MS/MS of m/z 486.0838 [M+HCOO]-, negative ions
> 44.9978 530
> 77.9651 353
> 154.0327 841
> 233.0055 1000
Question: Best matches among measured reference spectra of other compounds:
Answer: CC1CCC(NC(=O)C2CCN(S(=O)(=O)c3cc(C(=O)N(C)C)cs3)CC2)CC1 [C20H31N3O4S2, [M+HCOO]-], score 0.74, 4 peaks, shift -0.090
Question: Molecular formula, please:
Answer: C18H23N3O4S3
Question: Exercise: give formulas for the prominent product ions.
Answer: 233.0055 C7H9N2O3S2-; 154.0327 C7H8NOS-; 77.9651 NO2S-
Question: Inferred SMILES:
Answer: CN(C)C(=O)c1csc(S(=O)(=O)N2CCC(C(=O)NCc3cccs3)CC2)c1
Question: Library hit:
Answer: 1-{[4-(DIMETHYLCARBAMOYL)THIOPHEN-2-YL]SULFONYL}-N-[(THIOPHEN-2-YL)METHYL]PIPERIDINE-4-CARBOXAMIDE
Question: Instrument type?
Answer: Orbitrap ID-X
Question: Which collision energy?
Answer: NCE 60
